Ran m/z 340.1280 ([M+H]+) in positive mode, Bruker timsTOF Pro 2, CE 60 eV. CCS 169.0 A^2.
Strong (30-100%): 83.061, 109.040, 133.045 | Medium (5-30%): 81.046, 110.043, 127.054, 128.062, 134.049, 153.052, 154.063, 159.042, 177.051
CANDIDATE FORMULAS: C14H21F3NO3P (-1.2 ppm), C16H16F3N3O2 (+3.7 ppm), C11H17N9O2S (-5.5 ppm), C16H22FN3S2 (-9.4 ppm); 61 CHNOPSFCl formulas within 10 ppm
FORMULA: C16H16F3N3O2
PRECURSOR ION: C16H17F3N3O2+
SMILES: n1(C)nccc1C(=O)N1CC(O)CC1c1ccccc1C(F)(F)F
